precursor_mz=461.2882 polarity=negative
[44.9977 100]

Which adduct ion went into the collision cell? [M+HCOO]-
Candidate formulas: C22H36N6O2 (+0.1 ppm), C24H39F3O2 (-0.5 ppm), C14H38ClFN10O (-0.6 ppm), C27H41FS (-3.1 ppm), C20H41N4O3P (-3.9 ppm); 18 CHNOPSFCl formulas within 5 ppm
Elemental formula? C22H36N6O2
Best-matching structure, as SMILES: c1(C2CCCC2)nnc(N2CCC(C(N)=O)CC2)n1CCC(=O)N1CCCCCC1
MS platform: Orbitrap ID-X
CE: 20% (normalized)
